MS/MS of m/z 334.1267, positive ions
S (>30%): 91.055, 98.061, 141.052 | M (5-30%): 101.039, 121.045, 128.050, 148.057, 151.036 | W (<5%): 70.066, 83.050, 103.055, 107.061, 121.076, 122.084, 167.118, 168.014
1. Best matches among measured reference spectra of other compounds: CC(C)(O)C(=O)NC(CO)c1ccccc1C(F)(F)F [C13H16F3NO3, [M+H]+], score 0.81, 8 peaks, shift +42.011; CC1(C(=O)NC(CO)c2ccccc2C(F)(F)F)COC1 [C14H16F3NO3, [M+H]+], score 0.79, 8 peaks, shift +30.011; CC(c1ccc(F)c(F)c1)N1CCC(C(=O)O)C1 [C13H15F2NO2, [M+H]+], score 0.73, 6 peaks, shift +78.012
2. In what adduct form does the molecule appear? [M+H]+
3. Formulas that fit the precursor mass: C10H16FN7O5 (-0.8 ppm), C15H18F3NO4 (+1.9 ppm), C10H22ClF2N5OS (-2.2 ppm), C11H23ClF2N3O2P (+2.9 ppm), C18H23NOS2 (-8.1 ppm); 63 CHNOPSFCl formulas within 10 ppm
4. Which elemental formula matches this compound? C15H18F3NO4
5. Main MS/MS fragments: 151.036 C9H5F2+, 141.052 C8H7F2+, 128.050 C9H6N+, 98.061 C5H8NO+, 83.050 C5H7O+
6. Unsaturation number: 6
7. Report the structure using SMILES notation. O=C(NC(CO)c1ccccc1C(F)(F)F)C1(O)CCOCC1
8. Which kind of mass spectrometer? Bruker timsTOF Pro 2
9. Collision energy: 60 eV
10. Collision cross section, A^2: 170.4
